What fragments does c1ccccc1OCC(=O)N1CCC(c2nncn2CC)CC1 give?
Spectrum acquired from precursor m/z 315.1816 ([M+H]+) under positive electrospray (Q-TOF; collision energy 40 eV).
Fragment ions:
77.040:0.07 <C6H5+>,82.066:0.08 <C5H8N+>,96.056:0.08 <C4H6N3+>,96.082:0.15 <C6H10N+>,107.050:0.09 <C7H7O+>,124.087:1.00 <C6H10N3+>,136.088:0.05 <C7H10N3+>,137.094:0.03,164.119:0.09 <C9H14N3+>,179.129:0.07 <C9H15N4+>,181.146:0.07 <C9H17N4+>,193.109:0.08 <C9H13N4O+>,198.091:0.08 <C13H12NO+>,200.108:0.07 <C13H14NO+>,221.141:0.24 <C11H17N4O+>
Collision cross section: 170.8
